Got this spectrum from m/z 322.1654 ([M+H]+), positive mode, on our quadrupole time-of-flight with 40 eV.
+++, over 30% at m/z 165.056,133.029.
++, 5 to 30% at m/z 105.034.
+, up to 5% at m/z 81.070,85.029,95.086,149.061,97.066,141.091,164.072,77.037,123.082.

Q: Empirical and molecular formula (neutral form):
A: C17H23NO5
Q: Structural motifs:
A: carboxylic acid, amide, methoxy, benzene ring
Q: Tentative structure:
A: COc1ccc(CNC(=O)CCC2CCCCO2)cc1C(=O)O
Q: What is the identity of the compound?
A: 2-methoxy-5-{[3-(oxan-2-yl)propanamido]methyl}benzoic acid
